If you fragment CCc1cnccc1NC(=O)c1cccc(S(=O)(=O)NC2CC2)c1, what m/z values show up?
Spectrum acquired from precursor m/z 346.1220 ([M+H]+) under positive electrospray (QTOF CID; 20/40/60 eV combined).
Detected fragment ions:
76.0307 ... 11 C6H4+ | 104.0261 ... 18 | 109.0527 ... 15 | 115.0549 ... 7 | 117.0606 ... 8 |
123.0921 ... 6 C7H11N2+ | 124.0763 ... 74 | 132.0809 ... 3 | 198.1149 ... 3 | 224.0382 ... 13 C10H10NO3S+ |
226.1105 ... 30 C14H14N2O+ | 346.1228 ... 100 C17H20N3O3S+
Collision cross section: 187.4
